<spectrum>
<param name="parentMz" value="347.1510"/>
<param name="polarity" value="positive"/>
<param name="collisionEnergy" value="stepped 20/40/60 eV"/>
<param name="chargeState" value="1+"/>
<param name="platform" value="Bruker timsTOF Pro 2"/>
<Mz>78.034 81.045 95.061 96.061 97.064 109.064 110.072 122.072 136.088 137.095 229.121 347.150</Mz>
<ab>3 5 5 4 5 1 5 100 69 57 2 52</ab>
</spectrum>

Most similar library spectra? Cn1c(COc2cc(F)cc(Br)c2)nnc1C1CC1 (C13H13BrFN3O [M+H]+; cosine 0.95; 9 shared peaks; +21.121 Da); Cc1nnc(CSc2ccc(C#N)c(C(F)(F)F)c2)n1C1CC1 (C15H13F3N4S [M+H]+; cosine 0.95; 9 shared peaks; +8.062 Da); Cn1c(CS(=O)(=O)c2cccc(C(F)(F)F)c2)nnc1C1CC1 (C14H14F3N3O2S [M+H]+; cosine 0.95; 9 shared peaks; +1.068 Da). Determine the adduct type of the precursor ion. [M+H]+. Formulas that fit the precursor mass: C15H21F3N4S (-0.5 ppm), C20H18N4O2 (+2.2 ppm), C14H29Cl2FN2S (+7.1 ppm); 73 CHNOPSFCl formulas within 10 ppm. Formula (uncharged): C20H18N4O2. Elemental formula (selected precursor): C20H19N4O2+. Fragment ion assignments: 136.088 C7H10N3+; 122.072 C6H8N3+; 97.064 C6H9O+. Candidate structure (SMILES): Cc1nnc(COc2ccc(Oc3ccc(C#N)cc3)cc2)n1C1CC1.
